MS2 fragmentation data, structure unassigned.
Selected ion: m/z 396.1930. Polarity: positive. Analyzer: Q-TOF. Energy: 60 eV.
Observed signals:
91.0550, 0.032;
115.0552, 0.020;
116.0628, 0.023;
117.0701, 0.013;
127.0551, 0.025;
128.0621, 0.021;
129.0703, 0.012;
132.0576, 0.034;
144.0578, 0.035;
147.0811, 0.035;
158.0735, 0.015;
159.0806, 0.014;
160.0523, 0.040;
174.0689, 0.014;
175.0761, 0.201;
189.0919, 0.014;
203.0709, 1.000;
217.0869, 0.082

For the [M+H]+ case the neutral comes to 396.1930 - 1.0073 = 395.1857 Da.
Tolerance 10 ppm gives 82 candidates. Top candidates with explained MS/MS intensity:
C19H26FN3O5 +0.2 ppm, 100%
C20H30NO5P -1.1 ppm, 100%
C15H25N9O2S +1.3 ppm, 100%
C22H25N3O4 +3.1 ppm, 100%
Tied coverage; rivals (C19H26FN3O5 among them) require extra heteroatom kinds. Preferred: C22H25N3O4, +3.1 ppm, RDBE 12.
How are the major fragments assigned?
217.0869 C13H13O3+, loss of C9H13N3O
203.0709 C12H11O3+, loss of C10H15N3O
175.0761 C11H11O2+, loss of C11H15N3O2
147.0811 C10H11O+, loss of C12H15N3O3
144.0578 C8H6N3+, loss of C14H20O4
132.0576 C7H6N3+, loss of C15H20O4
Assigned: 7-methoxy-4-methyl-3-{3-oxo-3-[2-(1H-pyrazol-4-yl)piperidin-1-yl]propyl}-2H-chromen-2-one / C22H25N3O4 / c1(OC)ccc2c(C)c(CCC(=O)N3CCCCC3c3cn[nH]c3)c(=O)oc2c1
Alternative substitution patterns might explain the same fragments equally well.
